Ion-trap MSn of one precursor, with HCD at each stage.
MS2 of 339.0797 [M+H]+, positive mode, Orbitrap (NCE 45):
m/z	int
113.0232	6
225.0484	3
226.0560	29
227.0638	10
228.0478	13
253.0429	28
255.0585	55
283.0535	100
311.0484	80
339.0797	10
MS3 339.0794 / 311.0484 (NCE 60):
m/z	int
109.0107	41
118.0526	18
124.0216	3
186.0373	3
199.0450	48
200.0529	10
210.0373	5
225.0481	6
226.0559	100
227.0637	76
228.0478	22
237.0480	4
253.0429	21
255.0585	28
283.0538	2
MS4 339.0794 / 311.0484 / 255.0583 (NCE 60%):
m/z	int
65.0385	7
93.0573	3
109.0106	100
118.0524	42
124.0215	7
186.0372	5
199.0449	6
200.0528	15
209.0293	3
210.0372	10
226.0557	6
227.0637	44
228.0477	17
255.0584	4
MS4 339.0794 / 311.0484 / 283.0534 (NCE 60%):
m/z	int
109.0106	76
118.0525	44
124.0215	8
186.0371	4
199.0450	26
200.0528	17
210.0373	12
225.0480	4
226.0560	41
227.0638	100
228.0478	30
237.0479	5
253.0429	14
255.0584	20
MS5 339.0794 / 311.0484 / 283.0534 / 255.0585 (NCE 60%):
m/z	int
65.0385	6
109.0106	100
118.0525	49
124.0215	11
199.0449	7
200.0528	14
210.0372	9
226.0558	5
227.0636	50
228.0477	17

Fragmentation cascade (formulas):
C18H15N2O3S+, minus C2H4 gives C16H11N2O3S+, minus C2O2 gives C14H11N2OS+
C18H15N2O3S+, minus C2H4 gives C16H11N2O3S+, minus CO gives C15H11N2O2S+, minus CO gives C14H11N2OS+
Give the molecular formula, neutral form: C18H14N2O3S
Inferred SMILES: O=C(Nc1ccc(-c2nc3ccccc3s2)cc1)C1=COCCO1
